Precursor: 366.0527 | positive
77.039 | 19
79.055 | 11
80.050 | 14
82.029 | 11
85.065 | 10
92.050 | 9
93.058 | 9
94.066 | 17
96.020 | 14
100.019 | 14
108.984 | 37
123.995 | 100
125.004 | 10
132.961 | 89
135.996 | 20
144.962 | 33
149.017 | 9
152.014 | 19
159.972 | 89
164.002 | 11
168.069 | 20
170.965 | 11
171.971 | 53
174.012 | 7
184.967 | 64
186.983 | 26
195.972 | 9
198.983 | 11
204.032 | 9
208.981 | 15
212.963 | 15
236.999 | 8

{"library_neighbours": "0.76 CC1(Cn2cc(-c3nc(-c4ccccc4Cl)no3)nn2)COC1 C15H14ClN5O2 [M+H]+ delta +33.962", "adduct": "[M+H]+", "neutral_mass": "365.0446", "formula": "C15H13Cl2N5O2", "fragments": "184.967 C7H3Cl2N2+; 144.962 C6H3Cl2+; 108.984 C6H2Cl+", "diagnostic_ions": "77.039 = phenyl", "groups": "benzene ring, aryl chloride", "smiles": "CC1(Cn2cc(-c3nc(-c4c(Cl)cccc4Cl)no3)nn2)COC1", "name": "3-(2,6-dichlorophenyl)-5-{1-[(3-methyloxetan-3-yl)methyl]-1H-1,2,3-triazol-4-yl}-1,2,4-oxadiazole", "instrument": "Bruker timsTOF Pro 2", "collision_energy": "60 eV", "ccs": "184.8"}
